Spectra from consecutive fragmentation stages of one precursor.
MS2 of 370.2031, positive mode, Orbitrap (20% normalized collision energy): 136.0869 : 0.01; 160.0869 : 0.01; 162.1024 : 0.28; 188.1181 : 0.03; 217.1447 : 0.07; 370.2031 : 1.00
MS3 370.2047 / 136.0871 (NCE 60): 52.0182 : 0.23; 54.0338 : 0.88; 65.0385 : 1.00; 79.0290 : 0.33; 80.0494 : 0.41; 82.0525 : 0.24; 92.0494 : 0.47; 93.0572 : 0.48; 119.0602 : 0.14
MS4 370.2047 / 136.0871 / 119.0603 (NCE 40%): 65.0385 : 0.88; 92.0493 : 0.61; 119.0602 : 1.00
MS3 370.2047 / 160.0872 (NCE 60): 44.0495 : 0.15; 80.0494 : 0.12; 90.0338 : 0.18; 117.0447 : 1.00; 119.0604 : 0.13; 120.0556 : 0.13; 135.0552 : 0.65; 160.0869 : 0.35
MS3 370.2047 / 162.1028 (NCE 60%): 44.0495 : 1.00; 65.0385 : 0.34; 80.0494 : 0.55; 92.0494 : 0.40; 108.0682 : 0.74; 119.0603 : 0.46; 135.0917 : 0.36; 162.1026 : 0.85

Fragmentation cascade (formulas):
C20H25FN5O+, minus C13H15FN2O gives C7H10N3+, minus H3N gives C7H7N2+
C20H25FN5O+, minus C11H15FN2O gives C9H10N3+
C20H25FN5O+, minus C11H13FN2O gives C9H12N3+
1. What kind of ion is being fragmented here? [M+H]+
2. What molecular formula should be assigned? C20H24FN5O
3. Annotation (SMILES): O=C(CN1CCN(c2ccc(C3CC3)nn2)CC1)NCc1ccc(F)cc1
